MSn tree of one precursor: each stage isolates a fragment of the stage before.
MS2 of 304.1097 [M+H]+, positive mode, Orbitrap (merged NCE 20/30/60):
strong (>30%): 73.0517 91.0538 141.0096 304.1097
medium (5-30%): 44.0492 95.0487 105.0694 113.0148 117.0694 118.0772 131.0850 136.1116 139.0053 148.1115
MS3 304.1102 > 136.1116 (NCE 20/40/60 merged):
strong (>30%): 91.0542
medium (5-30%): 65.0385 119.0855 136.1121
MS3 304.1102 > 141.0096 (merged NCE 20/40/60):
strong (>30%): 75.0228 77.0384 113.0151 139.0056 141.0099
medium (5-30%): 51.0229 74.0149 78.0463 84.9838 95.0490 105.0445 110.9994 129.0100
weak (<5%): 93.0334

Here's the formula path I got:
C17H19ClNO2+ -(C8H5ClO2)-> C9H14N+
C17H19ClNO2+ -(C10H13NO)-> C7H6ClO+
- Candidate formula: C17H18ClNO2
- Proposed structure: O=C(COc1ccc(Cl)cc1)NCCCc1ccccc1
- Name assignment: 2-(4-chlorophenoxy)-N-(3-phenylpropyl)acetamide
